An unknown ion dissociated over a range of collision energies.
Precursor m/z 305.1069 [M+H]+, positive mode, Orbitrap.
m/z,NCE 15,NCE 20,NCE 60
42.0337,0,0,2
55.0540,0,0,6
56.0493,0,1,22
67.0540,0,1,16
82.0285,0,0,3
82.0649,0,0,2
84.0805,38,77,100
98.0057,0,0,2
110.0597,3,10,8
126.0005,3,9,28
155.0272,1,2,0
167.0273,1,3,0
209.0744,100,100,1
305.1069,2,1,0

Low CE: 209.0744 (C10H13N2OS+) most intense. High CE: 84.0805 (C5H10N+) most intense.
Q: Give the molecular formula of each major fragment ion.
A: 209.0744 C10H13N2OS+; 126.0005 C5H4NOS+; 84.0805 C5H10N+; 67.0540 C5H7+; 56.0493 C3H6N+
Q: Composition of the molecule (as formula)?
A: C14H16N4O2S
Q: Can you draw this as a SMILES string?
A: O=C(Nc1cccs1)N1CCCC(Oc2cccnn2)C1
